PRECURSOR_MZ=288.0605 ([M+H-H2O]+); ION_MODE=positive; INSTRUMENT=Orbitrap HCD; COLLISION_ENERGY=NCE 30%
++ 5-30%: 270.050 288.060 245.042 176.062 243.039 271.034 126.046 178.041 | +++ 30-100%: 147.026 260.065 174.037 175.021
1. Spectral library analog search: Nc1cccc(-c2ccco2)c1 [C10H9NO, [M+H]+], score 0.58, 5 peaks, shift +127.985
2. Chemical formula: C14H12FN3O2S
3. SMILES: c1(NCC(O)(c2ccoc2)c2cccs2)ncc(F)cn1
